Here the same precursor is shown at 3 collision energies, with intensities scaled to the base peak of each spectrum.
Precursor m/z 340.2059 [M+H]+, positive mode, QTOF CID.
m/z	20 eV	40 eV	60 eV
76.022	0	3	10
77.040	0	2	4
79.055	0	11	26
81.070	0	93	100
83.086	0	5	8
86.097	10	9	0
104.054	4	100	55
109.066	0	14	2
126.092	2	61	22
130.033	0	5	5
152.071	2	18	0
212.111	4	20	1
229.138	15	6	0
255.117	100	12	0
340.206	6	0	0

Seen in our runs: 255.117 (C12H19N2O2S+) tops the low-energy scan, 81.070 (C6H9+) tops the high-energy scan.
MolecularFormula: C17H29N3O2S
Report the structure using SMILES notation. O=C(NC1CCCC1)NC1CCC(C(=O)N2CCSCC2)CC1
